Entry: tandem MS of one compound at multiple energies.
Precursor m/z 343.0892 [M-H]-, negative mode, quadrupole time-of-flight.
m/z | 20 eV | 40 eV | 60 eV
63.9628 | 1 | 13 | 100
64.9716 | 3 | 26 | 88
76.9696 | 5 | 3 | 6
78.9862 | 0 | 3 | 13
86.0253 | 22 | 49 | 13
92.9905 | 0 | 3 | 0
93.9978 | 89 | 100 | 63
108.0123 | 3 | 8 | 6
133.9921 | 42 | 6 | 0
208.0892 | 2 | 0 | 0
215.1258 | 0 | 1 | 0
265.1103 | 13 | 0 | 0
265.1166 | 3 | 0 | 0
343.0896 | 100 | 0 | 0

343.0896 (C15H20ClN2O3S-) rules the low-energy spectrum, and 63.9628 (O2S-) rules the high-energy one.
Fragments: 133.9921 C3H4NO3S-; 93.9978 CH4NO2S-; 78.9862 CH3O2S-; 64.9716 HO2S-; 63.9628 O2S-
Formula: C15H21ClN2O3S
Smiles: CNS(=O)(=O)CC(=O)N(Cc1ccccc1Cl)C1CCCC1
